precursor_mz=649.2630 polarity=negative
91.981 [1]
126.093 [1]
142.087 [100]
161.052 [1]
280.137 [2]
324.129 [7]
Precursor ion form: [2M-H]-. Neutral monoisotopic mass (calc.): 325.1348. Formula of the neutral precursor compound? C16H23NO4S. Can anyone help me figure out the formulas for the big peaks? 324.129 C16H22NO4S-, 142.087 C7H12NO2-. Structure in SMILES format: CCc1ccc(CS(=O)(=O)N2CCCC(CC(=O)O)C2)cc1. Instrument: Bruker timsTOF Pro 2. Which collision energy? 60 eV. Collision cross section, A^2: 247.1.
